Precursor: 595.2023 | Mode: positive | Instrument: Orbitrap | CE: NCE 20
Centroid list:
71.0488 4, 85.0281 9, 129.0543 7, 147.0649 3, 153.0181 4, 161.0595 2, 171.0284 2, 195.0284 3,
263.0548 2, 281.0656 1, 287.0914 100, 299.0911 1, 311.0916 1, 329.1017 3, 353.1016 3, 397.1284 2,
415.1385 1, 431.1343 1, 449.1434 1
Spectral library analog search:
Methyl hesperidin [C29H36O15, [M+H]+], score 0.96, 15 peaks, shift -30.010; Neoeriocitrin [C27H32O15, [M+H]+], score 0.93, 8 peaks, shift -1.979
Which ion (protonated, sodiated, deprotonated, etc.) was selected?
[M+H]+
Candidate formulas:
C28H34O14 (+0.3 ppm), C38H30ClF3O (+2.2 ppm), C22H35F4N2O10P (-2.6 ppm), C21H30F3N8O7P (+3.9 ppm); 387 CHNOPSFCl formulas within 5 ppm
State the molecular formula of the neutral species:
C28H34O14
Identify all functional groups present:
ketone, phenol, alcohol, methoxy, glycoside, benzene ring
What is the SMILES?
COc1ccc(C2CC(=O)c3c(O)cc(OC4OC(CO)C(O)C(O)C4OC4OC(C)C(O)C(O)C4O)cc3O2)cc1
Which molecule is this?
Poncirin
Family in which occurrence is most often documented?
Rutaceae
